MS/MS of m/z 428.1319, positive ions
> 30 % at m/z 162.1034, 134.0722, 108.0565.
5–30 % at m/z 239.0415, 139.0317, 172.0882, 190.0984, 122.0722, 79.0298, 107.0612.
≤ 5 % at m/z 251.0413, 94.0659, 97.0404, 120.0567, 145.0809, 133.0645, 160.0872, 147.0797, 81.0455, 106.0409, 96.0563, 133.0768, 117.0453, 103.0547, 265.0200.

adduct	[M+H]+
neutral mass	427.1234
formula	C21H22ClN5OS
smiles	Cc1ccc(Cc2cnc(NC(=O)C3CCCN(c4cnccn4)C3)s2)cc1Cl
instrument	Bruker timsTOF Pro 2
collision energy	60 eV
ccs	200.3
